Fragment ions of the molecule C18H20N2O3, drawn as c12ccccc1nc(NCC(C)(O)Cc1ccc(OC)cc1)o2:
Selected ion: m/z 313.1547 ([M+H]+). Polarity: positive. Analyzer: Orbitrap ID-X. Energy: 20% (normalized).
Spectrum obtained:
strong (>30%): 121.065 [C8H9O+] 161.096 [C11H13O+] 295.144 [C18H19N2O2+]
medium (5-30%): 85.064 94.065 147.055 [C8H7N2O+] 194.117 [C11H16NO2+] 313.154 [C18H21N2O3+]
weak (<5%): 135.055 [C7H7N2O+] 187.086 [C11H11N2O+] 245.126
